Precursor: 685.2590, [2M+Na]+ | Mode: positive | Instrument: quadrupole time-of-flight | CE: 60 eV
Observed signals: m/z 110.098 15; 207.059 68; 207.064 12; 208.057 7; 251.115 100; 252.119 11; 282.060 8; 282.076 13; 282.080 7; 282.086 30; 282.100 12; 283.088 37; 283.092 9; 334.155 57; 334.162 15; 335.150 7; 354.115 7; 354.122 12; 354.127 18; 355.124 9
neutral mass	331.1354
formula	C17H21N3O2S
rdbe	9
smiles	CC(Sc1ncc(-c2ccccc2)n1CC1CCCO1)C(N)=O
name	2-({1-[(oxolan-2-yl)methyl]-5-phenyl-1H-imidazol-2-yl}sulfanyl)propanamide
